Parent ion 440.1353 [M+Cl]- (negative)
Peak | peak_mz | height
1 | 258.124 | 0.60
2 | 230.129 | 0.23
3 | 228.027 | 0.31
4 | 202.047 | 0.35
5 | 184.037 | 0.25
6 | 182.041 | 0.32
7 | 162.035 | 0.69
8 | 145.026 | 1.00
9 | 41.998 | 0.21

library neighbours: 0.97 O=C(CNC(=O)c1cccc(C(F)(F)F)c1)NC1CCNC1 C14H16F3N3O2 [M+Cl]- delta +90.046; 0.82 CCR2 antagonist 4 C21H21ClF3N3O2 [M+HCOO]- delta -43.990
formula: C21H22F3N3O2
fragments: 230.129 C13H16N3O-; 184.037 C9H5F3N-; 41.998 CNO-
rdbe: 11
smiles: N(C(=O)CNC(=O)c1cccc(C(F)(F)F)c1)C1CCN(Cc2ccccc2)C1
instrument: Orbitrap ID-X
collision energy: NCE 60%
